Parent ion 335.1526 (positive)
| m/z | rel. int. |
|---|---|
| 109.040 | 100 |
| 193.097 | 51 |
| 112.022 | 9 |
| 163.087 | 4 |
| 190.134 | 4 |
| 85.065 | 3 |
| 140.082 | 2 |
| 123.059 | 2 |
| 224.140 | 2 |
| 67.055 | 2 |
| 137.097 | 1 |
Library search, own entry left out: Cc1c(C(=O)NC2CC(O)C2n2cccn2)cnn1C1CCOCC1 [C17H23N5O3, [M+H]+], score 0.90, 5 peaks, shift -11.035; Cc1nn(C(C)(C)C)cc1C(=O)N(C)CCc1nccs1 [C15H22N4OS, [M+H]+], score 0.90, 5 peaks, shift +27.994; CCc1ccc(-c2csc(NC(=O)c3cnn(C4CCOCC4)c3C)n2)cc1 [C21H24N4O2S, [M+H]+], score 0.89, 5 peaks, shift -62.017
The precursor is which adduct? [M+H]+
Candidate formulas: C16H22N4O2S (-3.1 ppm), C12H23F4N2O2P (+6.0 ppm), C11H22N6O4S (+9.0 ppm); 54 CHNOPSFCl formulas within 10 ppm
Based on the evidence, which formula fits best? C16H22N4O2S
Detected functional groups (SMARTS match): amide; pyrazole; thiazole
Canonical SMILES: Cc1c(C(=O)N(C)CCc2nccs2)cnn1C1CCOCC1
Which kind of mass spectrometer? Bruker timsTOF Pro 2
Energy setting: 40 eV
Collision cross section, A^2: 184.3
